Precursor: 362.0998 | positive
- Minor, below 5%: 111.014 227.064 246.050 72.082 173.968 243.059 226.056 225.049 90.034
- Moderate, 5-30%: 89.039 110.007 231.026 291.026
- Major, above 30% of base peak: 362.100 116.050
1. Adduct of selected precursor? [M+H]+
2. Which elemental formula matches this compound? C17H19N3O2S2
3. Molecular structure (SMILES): CCN(CC)S(=O)(=O)c1ccc(SCc2cccc(C#N)c2)nc1
4. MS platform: Bruker timsTOF Pro 2
5. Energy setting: 20/40/60 eV combined
6. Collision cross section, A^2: 183.9
